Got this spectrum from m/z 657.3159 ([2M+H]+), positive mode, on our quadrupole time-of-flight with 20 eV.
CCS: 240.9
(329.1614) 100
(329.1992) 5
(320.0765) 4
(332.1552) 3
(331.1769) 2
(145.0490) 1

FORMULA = C17H20N4O3
